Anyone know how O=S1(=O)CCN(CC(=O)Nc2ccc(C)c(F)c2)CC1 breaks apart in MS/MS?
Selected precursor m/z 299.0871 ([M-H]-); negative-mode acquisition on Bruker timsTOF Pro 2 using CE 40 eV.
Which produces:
mz_values <- c(124.057, 181.078, 207.094, 78.987, 104.050, 164.050, 235.126)
intensity_values <- c(100, 78, 9, 5, 2, 2, 2)
